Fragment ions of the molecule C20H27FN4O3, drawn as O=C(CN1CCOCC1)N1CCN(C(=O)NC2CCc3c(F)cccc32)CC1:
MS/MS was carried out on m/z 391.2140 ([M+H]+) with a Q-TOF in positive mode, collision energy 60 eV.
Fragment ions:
70.0651: 6
72.0811: 4
100.0758: 100
115.0546: 5
133.0453: 3
135.0608: 16
CCS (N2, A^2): 185.7
